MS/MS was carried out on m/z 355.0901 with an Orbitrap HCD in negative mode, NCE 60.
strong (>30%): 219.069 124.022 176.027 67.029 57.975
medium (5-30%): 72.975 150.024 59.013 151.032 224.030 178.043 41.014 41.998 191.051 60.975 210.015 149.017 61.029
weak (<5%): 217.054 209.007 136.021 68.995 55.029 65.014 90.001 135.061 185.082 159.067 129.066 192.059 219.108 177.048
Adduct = [M-H]-
Neutral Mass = 356.0977
Formula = C14H20N4O3S2
Groups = amide, alcohol, thioether, thiophene, pyrimidine
Smiles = Cc1sc2nc(SCC(=O)NCCOCCO)nc(N)c2c1C
